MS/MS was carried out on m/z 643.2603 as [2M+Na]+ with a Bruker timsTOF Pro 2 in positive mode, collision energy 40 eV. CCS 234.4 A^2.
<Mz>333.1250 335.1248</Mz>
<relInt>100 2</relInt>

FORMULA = C15H22N2O3S
